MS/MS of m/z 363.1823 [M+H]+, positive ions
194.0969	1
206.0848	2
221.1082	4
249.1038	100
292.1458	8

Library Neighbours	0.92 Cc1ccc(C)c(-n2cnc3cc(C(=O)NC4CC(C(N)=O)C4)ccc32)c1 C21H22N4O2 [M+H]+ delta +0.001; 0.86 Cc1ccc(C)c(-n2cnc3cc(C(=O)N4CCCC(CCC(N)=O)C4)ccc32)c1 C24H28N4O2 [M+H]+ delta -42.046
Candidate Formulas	C14H22N10S (+0.2 ppm), C21H22N4O2 (+2.1 ppm), C18H26ClF3N2 (+3.8 ppm), C18H26N4O2S (-7.2 ppm); 67 CHNOPSFCl formulas within 10 ppm
Formula	C21H22N4O2
Fragments	292.1458 C18H18N3O+; 249.1038 C16H13N2O+; 221.1082 C15H13N2+
Groups	amide; lactam; benzene ring; piperazine; imidazole
Name	4-[1-(2,5-dimethylphenyl)-1H-1,3-benzodiazole-5-carbonyl]-3-methylpiperazin-2-one
Smiles	c12ccc(C(=O)N3CCNC(=O)C3C)cc1ncn2-c1cc(C)ccc1C
Instrument	Bruker timsTOF Pro 2
Collision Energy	40 eV
Ccs	197.8
